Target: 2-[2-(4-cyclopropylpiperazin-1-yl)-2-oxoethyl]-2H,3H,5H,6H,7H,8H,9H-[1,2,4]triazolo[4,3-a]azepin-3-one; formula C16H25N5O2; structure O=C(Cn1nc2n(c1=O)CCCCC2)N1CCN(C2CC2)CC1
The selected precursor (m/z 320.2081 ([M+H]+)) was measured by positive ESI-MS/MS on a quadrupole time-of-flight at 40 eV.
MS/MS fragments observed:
mz = [166.0980,96.0811,127.1234,139.1232,320.2086]
i = [999,166,94,25,25]
Collision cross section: 173.9
